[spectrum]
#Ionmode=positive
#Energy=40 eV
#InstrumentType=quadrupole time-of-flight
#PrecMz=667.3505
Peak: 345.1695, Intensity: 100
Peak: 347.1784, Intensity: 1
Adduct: [2M+Na]+
Neutral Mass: 322.1794
Formula: C19H22N4O
